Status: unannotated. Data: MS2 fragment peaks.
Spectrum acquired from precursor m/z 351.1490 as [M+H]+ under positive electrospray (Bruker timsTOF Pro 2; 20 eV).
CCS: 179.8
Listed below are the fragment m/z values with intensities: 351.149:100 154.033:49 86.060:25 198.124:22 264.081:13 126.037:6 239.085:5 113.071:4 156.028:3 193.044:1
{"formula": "C16H22N4O3S", "smiles": "CCc1nc(CC(=O)N2CCOCC2c2nnc(C(C)C)o2)cs1"}
